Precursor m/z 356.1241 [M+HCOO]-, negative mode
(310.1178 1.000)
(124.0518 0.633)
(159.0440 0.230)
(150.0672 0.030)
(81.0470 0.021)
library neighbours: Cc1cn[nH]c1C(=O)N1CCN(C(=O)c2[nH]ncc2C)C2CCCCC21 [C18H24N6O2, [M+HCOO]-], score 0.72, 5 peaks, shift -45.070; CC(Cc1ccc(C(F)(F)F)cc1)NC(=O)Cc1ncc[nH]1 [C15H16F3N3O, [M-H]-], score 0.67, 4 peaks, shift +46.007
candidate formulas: C14H21ClF3NO (-1.5 ppm), C17H17N3O3 (-3.5 ppm), C15H16F3N3O (+4.3 ppm), C11H23Cl2N5O (-6.6 ppm); 36 CHNOPSFCl formulas within 10 ppm
formula: C15H16F3N3O
smiles: CC(Cc1ccccc1C(F)(F)F)NC(=O)Cc1ncc[nH]1
instrument: Bruker timsTOF Pro 2
collision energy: 20/40/60 eV combined
